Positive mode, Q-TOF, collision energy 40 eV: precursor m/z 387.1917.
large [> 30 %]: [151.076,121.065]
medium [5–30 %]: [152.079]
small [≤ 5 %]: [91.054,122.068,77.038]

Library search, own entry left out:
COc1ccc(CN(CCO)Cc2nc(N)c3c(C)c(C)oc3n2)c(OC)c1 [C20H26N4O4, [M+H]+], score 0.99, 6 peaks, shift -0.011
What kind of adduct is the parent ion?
[M+H]+
Neutral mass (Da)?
386.1842
Which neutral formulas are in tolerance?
C21H26N2O5 (+0.7 ppm), C14H26N8O3S (-1.1 ppm), C13H27FN4O8 (+8.1 ppm), C17H36FO2PS2 (-8.8 ppm), C26H26O3 (-9.8 ppm); 88 CHNOPSFCl formulas within 10 ppm
Molecular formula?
C21H26N2O5
Notable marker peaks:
121.065 = methoxybenzyl; 91.054 = benzyl/tropylium
Enter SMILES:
COc1ccc(CN(C)C(C)C(=O)Nc2ccc3c(c2)OCCO3)c(OC)c1
